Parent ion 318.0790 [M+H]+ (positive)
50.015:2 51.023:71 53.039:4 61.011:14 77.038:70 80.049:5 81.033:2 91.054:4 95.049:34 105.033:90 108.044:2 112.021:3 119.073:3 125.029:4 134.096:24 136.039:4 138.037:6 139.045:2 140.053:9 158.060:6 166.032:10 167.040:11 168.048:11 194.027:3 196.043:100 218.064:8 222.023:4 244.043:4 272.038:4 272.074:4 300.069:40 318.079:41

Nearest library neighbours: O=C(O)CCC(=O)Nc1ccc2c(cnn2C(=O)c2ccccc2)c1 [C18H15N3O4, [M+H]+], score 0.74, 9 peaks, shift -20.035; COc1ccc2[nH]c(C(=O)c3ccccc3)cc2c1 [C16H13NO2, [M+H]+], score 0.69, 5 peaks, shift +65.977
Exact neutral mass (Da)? 317.0722
Candidate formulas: C11H16ClN5O2S (+1.3 ppm), C16H15NO4S (-1.4 ppm), C11H15F4NO3S (+2.7 ppm), C15H13FN3O2P (-3.8 ppm), C8H14ClF2N5O4 (+4.7 ppm); 29 CHNOPSFCl formulas within 5 ppm
Determine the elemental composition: C16H15NO4S
Exercise: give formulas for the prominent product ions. 300.069 C16H14NO3S+, 196.043 C9H10NO2S+, 168.048 C8H10NOS+, 167.040 C8H9NOS+, 105.033 C7H5O+, 77.038 C6H5+, 61.011 C2H5S+, 51.023 C4H3+
Which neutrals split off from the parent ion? H2O (water) to 300.069
Q: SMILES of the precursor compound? C1C(C(=O)c2ccccc2)=C2SCCN2C(=O)C1CC(=O)O
MS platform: Orbitrap ID-X, MSn scans merged into one pseudo-MS2
CE: stepped or merged NCE 20/30/40/60
